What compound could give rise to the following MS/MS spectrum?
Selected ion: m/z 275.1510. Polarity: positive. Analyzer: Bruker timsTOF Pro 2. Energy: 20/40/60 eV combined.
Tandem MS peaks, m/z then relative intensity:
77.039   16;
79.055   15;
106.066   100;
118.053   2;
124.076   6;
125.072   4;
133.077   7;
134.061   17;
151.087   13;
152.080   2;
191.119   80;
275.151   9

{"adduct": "[M+H]+", "formula": "C14H18N4O2", "smiles": "c1c(CC)ccnc1C(=O)NC(C)(C)c1nc(C)no1"}
